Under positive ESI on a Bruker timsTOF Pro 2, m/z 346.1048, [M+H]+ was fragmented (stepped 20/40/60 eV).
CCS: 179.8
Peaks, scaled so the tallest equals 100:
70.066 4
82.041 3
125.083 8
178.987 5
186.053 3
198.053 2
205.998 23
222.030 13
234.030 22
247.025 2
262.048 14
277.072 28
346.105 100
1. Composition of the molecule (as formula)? C14H15ClF3N5
2. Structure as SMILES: N1(c2ccc(C(F)(F)F)cc2Cl)CCN(Cc2nc[nH]n2)CC1
